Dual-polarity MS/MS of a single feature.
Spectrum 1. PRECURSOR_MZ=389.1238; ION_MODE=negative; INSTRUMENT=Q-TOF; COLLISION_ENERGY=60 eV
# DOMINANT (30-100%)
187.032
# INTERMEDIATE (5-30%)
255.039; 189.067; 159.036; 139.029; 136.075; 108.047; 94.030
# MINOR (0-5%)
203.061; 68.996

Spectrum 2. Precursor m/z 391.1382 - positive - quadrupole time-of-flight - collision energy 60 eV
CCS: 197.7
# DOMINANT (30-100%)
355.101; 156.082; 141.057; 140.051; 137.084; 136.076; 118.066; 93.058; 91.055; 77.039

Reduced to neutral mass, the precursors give 390.1311 from 389.1238 as [M-H]-, 390.1309 from 391.1382 as [M+H]+.
1. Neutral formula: C19H17F3N4O2
2. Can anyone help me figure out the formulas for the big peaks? from the [M-H]- precursor, 139.029 C9H3N2-, 136.075 C8H10NO-, 94.030 C5H4NO-, 68.996 CF3-
3. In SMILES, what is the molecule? CC(C)c1cc(C(=O)Nc2cnn(-c3ccccc3)c2C(F)(F)F)cc(O)n1
4. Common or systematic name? 2-hydroxy-N-[1-phenyl-5-(trifluoromethyl)-1H-pyrazol-4-yl]-6-(propan-2-yl)pyridine-4-carboxamide
